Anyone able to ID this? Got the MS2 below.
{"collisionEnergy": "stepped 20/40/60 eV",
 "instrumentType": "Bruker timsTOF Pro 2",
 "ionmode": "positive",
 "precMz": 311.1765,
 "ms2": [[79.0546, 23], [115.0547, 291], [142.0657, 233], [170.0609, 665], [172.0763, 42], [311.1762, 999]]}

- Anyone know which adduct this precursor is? [M+H]+
- Which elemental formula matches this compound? C19H22N2O2
- Inferred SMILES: c1(C(=O)NC2CC3CC(CO)CC32)cnc2ccccc2c1C
